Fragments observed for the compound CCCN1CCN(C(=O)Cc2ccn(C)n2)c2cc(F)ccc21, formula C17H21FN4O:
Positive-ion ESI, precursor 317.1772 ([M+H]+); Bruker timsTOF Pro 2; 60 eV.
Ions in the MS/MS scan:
+++ [>30%] | 95.061 151.067
++ [5-30%] | 137.051 152.075 165.082
+ [<5%] | 68.050 124.056 150.059 164.075
Ion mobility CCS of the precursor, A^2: 177.4
